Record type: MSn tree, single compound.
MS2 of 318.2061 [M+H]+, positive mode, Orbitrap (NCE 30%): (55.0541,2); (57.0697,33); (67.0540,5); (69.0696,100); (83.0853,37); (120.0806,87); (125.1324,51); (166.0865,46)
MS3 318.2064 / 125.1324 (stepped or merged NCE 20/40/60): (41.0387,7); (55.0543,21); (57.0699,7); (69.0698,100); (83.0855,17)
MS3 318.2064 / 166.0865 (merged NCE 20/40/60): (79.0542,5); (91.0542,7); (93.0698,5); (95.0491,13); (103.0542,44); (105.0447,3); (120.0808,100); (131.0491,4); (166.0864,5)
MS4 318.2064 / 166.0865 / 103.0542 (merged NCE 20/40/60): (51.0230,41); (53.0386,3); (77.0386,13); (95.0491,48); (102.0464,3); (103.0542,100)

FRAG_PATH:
C19H28NO3+, minus C10H11NO3 gives C9H17+
C19H28NO3+, minus C10H16O gives C9H12NO2+, minus CH5NO2 gives C8H7+
{"formula": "C19H27NO3", "smiles": "CC(C)C1CCC(C(=O)NC(Cc2ccccc2)C(=O)O)CC1", "name": "nateglinide"}
